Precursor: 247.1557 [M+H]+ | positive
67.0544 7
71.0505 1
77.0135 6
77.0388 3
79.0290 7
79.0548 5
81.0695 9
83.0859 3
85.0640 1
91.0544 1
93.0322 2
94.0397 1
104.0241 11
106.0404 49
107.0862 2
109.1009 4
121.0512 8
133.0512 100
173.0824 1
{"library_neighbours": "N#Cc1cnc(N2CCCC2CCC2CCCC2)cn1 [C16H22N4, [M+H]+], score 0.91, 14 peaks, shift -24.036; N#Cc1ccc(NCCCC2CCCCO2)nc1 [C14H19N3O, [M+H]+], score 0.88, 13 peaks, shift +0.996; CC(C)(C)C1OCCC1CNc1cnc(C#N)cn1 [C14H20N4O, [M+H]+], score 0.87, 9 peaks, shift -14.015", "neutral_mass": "246.1481", "formula": "C13H18N4O", "precursor_ion": "C13H19N4O+", "rdbe": "7", "smiles": "CC(C)C1OCCC1CNc1cnc(C#N)cn1", "name": "5-({[(2R,3R)-2-(propan-2-yl)oxolan-3-yl]methyl}amino)pyrazine-2-carbonitrile", "instrument": "Bruker timsTOF Pro 2", "collision_energy": "40 eV", "ccs": "159.4"}
